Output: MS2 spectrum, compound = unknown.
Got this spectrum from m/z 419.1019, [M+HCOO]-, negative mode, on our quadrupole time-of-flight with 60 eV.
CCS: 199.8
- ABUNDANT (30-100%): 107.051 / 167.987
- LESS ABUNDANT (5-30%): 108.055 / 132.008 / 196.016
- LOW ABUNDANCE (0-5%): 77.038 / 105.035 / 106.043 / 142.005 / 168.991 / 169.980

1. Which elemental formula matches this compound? C19H19ClN2O4
2. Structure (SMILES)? Cc1ccc(OCCNC(=O)CCn2c(=O)oc3cc(Cl)ccc32)cc1
3. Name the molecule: 3-(6-chloro-2-oxo-2,3-dihydro-1,3-benzoxazol-3-yl)-N-[2-(4-methylphenoxy)ethyl]propanamide
